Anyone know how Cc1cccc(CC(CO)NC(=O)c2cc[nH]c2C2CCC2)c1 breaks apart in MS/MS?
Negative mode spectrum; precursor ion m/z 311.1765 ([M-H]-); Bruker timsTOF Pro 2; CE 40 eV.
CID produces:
m/z: 92.051 117.045 120.081 133.040 135.056 161.071 235.124 283.146
height: 100 4 16 2 8 2 7 13
annotation: [C6H6N-] [C7H5N2-] [C8H10N-] [C7H5N2O-] [C7H7N2O-] [C9H9N2O-] [C16H15N2-] [C17H19N2O2-]
Ion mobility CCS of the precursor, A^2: 178.4
